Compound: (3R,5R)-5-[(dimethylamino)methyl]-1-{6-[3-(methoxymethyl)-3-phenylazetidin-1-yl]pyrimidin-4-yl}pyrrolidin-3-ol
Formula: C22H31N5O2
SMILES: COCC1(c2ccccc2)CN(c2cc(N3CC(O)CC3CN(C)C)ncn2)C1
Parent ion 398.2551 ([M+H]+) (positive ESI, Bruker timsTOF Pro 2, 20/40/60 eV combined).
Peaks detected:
398.257	999
353.198	748
207.125	23
205.110	816
187.099	75
147.069	38
135.068	20
Collision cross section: 207.1
